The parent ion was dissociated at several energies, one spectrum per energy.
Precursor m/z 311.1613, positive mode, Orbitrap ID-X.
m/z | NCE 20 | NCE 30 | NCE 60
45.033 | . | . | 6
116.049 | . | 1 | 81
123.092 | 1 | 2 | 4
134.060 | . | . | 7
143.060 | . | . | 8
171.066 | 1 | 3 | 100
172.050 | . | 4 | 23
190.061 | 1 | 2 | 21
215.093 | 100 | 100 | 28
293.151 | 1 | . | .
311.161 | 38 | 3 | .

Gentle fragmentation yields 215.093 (C11H11N4O+) as the main ion, while stronger fragmentation makes 171.066 (C9H7N4+) the main ion.
adduct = [M+H]+
fragments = 215.093 C11H11N4O+, 172.050 C9H6N3O+, 171.066 C9H7N4+
formula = C16H18N6O
smiles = Cc1cc(C)n(CCNC(=O)c2cc(-c3ccccn3)n[nH]2)n1
